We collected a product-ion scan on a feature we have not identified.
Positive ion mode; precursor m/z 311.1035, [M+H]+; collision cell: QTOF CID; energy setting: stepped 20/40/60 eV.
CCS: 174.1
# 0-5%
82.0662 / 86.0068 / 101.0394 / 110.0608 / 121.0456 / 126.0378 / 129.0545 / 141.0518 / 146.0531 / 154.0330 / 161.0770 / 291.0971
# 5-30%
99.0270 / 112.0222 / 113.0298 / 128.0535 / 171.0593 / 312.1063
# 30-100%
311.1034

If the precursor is [M+H]+, then M = 311.1035 - 1.0073 = 310.0962 Da.
Elemental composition C15H16F2N2OS (+3.5 ppm, RDBE 8), picked from 58 formulas within 10 ppm.
MS2 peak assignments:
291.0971 C15H16FN2OS+, loss of hydrogen fluoride (FH)
171.0593 C7H11N2OS+, loss of C8H6F2
154.0330 C7H8NOS+, loss of C8H9F2N
141.0518 C8H7F2+, loss of C7H10N2OS
113.0298 C5H7NS+, loss of C10H10F2NO
The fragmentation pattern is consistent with C(F)C(NC(=O)c1scnc1C(C)C)c1ccc(F)cc1, formula C15H16F2N2OS.
